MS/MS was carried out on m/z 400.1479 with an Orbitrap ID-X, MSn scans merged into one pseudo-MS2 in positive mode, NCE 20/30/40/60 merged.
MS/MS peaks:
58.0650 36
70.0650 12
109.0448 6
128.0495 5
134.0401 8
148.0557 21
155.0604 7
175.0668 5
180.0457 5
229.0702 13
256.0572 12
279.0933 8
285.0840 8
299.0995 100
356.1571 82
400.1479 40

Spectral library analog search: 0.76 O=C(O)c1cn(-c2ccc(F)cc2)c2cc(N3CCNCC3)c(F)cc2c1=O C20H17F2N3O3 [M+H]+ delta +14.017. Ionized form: [M+H]+. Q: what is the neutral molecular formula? C21H19F2N3O3. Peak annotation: 356.1571 C20H20F2N3O+; 299.0995 C17H13F2N2O+; 285.0840 C16H11F2N2O+; 279.0933 C17H12FN2O+; 256.0572 C15H8F2NO+; 229.0702 C14H9F2N+; 70.0650 C4H8N+; 58.0650 C3H8N+. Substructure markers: 109.0448 = fluorobenzyl. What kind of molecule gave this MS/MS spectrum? Phenylquinolines. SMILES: CN1CCN(c2cc3c(cc2F)c(=O)c(C(=O)O)cn3-c2ccc(F)cc2)CC1. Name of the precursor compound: Difloxacin.
